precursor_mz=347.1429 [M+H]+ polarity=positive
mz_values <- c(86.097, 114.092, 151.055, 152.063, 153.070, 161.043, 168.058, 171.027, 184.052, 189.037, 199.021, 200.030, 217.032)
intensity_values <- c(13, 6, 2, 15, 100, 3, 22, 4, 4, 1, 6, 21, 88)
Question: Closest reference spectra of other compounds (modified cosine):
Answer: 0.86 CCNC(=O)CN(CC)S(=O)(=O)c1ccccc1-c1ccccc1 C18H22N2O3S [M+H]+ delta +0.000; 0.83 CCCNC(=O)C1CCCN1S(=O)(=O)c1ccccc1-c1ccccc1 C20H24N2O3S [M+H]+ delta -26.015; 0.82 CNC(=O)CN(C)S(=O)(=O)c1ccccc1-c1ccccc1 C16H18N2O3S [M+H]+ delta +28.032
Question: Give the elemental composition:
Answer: C18H22N2O3S
Question: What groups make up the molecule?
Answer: amide, sulfonamide, benzene ring
Question: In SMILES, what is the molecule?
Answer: CN(C)C(=O)C(C)(C)NS(=O)(=O)c1ccccc1-c1ccccc1
Question: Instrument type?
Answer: Bruker timsTOF Pro 2
Question: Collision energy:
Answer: 40 eV
Question: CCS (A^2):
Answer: 174.0
